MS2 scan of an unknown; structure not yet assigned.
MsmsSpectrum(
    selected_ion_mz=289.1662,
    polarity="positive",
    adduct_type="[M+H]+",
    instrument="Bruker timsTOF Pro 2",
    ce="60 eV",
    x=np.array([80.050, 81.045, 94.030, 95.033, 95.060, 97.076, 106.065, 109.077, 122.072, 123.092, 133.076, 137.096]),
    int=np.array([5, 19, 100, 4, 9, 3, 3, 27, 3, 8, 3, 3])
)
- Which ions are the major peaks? 109.077 C6H9N2+, 94.030 C5H4NO+, 81.045 C4H5N2+
- Product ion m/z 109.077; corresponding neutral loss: C9H12N2O2
- Molecular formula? C15H20N4O2
- Top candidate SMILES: CCn1cc(C2OCCCC2NC(=O)c2cc[nH]c2)cn1
- Name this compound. N-[(2R,3S)-2-(1-ethyl-1H-pyrazol-4-yl)oxan-3-yl]-1H-pyrrole-3-carboxamide
